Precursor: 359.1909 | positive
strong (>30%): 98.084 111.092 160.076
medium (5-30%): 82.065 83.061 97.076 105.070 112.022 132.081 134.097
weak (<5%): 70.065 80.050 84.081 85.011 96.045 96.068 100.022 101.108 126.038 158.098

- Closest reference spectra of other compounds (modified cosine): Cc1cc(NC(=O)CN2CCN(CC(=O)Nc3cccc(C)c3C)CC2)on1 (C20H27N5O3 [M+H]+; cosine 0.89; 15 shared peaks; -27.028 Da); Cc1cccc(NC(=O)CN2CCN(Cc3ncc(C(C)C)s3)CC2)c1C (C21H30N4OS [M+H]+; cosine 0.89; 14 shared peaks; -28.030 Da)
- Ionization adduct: [M+H]+
- Formula: C19H26N4OS
- Precursor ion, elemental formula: C19H27N4OS+
- Identify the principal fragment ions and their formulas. 160.076 C10H10NO+, 111.092 C6H11N2+, 98.084 C5H10N2+, 97.076 C5H9N2+, 83.061 C4H7N2+
- What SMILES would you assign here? c1(C)c(C)cccc1NC(=O)CN1CCN(Cc2ncc(C)s2)CC1
- Instrument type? Bruker timsTOF Pro 2
- Which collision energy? 60 eV
- Collision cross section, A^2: 192.1
